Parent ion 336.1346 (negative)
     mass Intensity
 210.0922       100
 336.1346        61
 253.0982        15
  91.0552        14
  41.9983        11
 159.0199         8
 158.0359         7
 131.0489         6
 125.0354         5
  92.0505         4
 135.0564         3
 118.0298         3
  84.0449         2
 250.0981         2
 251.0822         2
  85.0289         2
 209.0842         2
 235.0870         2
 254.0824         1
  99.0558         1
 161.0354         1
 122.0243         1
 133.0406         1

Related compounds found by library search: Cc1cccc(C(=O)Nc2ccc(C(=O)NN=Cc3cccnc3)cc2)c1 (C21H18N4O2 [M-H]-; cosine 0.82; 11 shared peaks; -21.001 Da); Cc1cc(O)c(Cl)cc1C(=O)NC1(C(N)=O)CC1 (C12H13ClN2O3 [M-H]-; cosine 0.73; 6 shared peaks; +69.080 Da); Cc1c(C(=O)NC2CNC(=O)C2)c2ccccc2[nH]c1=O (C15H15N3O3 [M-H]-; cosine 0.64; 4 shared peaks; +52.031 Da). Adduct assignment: [M-H]-. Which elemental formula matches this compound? C19H19N3O3. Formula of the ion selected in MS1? C19H18N3O3-. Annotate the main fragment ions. 253.0982 C15H13N2O2-; 210.0922 C14H12NO-; 159.0199 C8H3N2O2-; 158.0359 C8H4N3O-; 131.0489 C7H5N3-; 125.0354 C5H5N2O2-; 91.0552 C7H7-; 41.9983 CNO-. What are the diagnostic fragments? 41.9983 = cyanate. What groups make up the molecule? amide, benzene ring. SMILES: Cc1ccccc1C(=O)Nc1ccc(C(=O)NNC(=O)C2CC2)cc1. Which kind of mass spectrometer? Orbitrap ID-X, MSn scans merged into one pseudo-MS2. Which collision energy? merged NCE 20/40/45/60.
